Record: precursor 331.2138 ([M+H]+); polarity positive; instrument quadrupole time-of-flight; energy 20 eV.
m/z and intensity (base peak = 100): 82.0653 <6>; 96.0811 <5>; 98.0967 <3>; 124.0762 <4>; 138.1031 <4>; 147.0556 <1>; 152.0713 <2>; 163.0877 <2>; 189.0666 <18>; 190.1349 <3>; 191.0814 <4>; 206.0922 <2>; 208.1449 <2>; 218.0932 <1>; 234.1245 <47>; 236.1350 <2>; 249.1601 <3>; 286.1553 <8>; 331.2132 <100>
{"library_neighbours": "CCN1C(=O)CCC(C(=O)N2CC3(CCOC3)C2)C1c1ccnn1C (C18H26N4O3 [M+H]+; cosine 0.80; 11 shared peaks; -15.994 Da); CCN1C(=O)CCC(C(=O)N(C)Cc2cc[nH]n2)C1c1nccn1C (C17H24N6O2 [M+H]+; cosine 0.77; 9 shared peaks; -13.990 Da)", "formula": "C18H26N4O2", "precursor_ion": "C18H27N4O2+", "neutral_losses": "C2H7N (dimethylamine or ethylamine) to 286.1553", "smiles": "CCN1C(=O)CCC(C(=O)N2CC=C(C)CC2)C1c1ccnn1C"}
